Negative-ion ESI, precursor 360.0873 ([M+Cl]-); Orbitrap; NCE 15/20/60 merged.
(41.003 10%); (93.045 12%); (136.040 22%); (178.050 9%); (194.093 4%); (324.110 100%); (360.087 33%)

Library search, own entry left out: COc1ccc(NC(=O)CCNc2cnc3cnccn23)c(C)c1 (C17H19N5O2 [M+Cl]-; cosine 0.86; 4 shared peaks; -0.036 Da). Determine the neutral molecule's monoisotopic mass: 325.1175. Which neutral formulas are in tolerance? C10H20ClF4N3O2 (-0.4 ppm), C8H17ClFN9O2 (+0.4 ppm), C16H15N5O3 (+1.3 ppm); 22 CHNOPSFCl formulas within 5 ppm. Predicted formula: C16H15N5O3. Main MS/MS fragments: 324.110 C16H14N5O3-, 41.003 C2HO-. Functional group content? amide; benzene ring; imidazole. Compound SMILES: O=C(CCNc1cnc2cnccn12)Nc1ccc2c(c1)OCO2. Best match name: N-(2H-1,3-BENZODIOXOL-5-YL)-3-({IMIDAZO[1,2-A]PYRAZIN-3-YL}AMINO)PROPANAMIDE.
